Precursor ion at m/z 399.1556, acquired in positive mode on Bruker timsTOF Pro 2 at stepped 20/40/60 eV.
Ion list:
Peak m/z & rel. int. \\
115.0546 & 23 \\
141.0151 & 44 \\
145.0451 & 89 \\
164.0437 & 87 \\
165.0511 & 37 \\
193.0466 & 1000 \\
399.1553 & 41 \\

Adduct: [M+H]+
Neutral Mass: 398.1476
Precursor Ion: C19H25F2N2O3S+
Fragments: 193.0466 C11H7F2O+; 165.0511 C10H7F2+; 164.0437 C10H6F2+; 145.0451 C10H6F+
Formula: C19H24F2N2O3S
Rdbe: 8
Groups: tertiary amine, sulfonamide, benzene ring, piperidine, furan, aryl fluoride
Smiles: CN(CC1CCCN(Cc2ccc(-c3cccc(F)c3F)o2)C1)S(C)(=O)=O
Name: N-[(1-{[5-(2,3-difluorophenyl)furan-2-yl]methyl}piperidin-3-yl)methyl]-N-methylmethanesulfonamide
